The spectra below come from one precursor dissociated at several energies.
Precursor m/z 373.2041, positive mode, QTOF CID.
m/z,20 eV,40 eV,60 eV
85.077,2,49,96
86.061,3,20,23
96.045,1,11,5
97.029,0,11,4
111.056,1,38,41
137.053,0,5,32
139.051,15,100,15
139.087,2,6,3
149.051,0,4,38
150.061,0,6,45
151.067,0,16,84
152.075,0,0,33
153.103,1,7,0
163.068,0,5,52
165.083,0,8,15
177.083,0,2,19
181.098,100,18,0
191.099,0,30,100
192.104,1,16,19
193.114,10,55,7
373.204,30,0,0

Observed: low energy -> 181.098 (C9H13N2O2+) base peak; high energy -> 191.099 (C11H12FN2+) base peak.
adduct: [M+H]+
fragments: 193.114 C11H14FN2+, 191.099 C11H12FN2+, 181.098 C9H13N2O2+, 177.083 C10H10FN2+, 165.083 C9H10FN2+, 163.068 C9H8FN2+, 152.075 C8H9FN2+, 151.067 C8H8FN2+
formula: C20H25FN4O2
smiles: CCCc1noc(CCCC(=O)N2CCN(C3CC3)c3ccc(F)cc32)n1
